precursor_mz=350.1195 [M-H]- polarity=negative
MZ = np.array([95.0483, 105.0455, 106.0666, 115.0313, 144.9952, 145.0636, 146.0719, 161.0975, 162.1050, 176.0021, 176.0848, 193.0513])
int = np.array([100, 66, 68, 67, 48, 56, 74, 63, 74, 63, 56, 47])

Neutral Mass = 351.1262
Candidate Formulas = C12H20F2N5O3P (-1.2 ppm), C16H19ClFN5O (+1.6 ppm), C19H18ClN5 (+4.9 ppm), C13H25N3O4S2 (-5.3 ppm), C13H25ClF3NO2S (+6.0 ppm); 75 CHNOPSFCl formulas within 10 ppm
Formula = C16H19ClFN5O
Rdbe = 9
Groups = methoxy, pyridine, pyrrolidine, aryl fluoride, aryl chloride
Smiles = COCc1n[nH]c(C2CN(c3ncc(Cl)cc3F)CC2C2CC2)n1
Instrument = Bruker timsTOF Pro 2
Collision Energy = 60 eV
Ccs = 187.1
